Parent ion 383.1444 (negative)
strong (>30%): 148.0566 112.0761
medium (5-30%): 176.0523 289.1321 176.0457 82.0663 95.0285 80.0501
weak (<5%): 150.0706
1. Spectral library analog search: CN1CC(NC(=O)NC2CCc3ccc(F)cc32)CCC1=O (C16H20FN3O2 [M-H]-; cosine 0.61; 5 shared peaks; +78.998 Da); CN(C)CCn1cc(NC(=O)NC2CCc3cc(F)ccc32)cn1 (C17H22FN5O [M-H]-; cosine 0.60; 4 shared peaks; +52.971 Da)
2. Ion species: [M+HCOO]-
3. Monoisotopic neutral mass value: 338.1464
4. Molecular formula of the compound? C17H23FN2O2S
5. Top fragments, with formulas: 176.0523 C10H7FNO-, 150.0706 C9H9FN-, 148.0566 C9H7FN-, 112.0761 C6H10NO-, 82.0663 C5H8N-
6. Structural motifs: urea, thioether, benzene ring, aryl fluoride
7. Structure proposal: C1(NC(=O)NCC2(SC)CCOCC2)CCc2ccc(F)cc21
8. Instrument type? Bruker timsTOF Pro 2
9. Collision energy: 40 eV
10. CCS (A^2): 191.9
